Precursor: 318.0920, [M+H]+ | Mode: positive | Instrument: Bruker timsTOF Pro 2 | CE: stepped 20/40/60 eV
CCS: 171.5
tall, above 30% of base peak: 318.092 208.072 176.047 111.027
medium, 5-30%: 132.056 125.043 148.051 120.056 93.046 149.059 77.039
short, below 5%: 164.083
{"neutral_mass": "317.0834", "precursor_ion": "C15H16N3O3S+", "fragments": "208.072 C9H10N3O3+; 176.047 C8H6N3O2+; 148.051 C7H6N3O+; 132.056 C7H6N3+; 111.027 C6H7S+", "formula": "C15H15N3O3S", "rdbe": "10", "groups": "ester; methoxy; pyridine; thiophene; pyrazole", "smiles": "COc1c(C(=O)OCCc2cccs2)cnc2c1cnn2C"}
